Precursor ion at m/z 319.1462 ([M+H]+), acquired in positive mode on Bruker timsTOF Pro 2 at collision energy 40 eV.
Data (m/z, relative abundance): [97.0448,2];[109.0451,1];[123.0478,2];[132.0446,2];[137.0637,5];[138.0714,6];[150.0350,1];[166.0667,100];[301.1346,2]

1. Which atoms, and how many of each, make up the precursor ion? C17H20FN2O3+
2. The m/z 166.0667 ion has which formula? C9H9FNO+
3. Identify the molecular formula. C17H19FN2O3
4. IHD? 9
5. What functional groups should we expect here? amide; alcohol; methoxy; aniline nitrogen; benzene ring; aryl fluoride
6. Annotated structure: COc1ccc(NC(=O)c2ccc(N(C)C)cc2F)cc1CO
7. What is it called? 4-(dimethylamino)-2-fluoro-N-[3-(hydroxymethyl)-4-methoxyphenyl]benzamide
